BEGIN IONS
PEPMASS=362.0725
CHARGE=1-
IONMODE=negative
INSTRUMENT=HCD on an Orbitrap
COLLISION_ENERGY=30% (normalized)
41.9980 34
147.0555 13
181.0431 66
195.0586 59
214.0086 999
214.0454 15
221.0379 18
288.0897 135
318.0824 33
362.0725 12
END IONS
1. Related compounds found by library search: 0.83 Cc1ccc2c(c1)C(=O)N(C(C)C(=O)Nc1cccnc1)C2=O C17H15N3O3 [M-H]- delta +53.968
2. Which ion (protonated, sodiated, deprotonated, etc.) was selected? [M-H]-
3. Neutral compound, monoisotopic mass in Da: 363.0808
4. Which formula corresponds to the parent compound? C17H18ClN3O2S
5. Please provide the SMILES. Cc1c(Cl)cccc1NC(=O)CSc1nc(=O)[nH]c2c1CCCC2
